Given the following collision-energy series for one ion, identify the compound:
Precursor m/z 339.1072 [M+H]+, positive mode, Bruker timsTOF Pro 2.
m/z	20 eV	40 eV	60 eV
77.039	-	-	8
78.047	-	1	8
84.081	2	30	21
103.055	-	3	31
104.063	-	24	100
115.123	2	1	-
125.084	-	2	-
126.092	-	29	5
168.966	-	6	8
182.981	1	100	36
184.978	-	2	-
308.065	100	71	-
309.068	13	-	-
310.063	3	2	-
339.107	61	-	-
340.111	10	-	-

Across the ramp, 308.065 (C15H19BrNO+) is the base peak at the low end and 104.063 (C8H8+) at the high end.
Which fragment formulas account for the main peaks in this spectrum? 308.065 C15H19BrNO+, 182.981 C8H8Br+, 126.092 C7H12NO+, 104.063 C8H8+, 103.055 C8H7+, 84.081 C5H10N+
State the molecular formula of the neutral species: C16H23BrN2O
Tentative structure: CNCC1CCCN1C(=O)CC(C)c1ccccc1Br
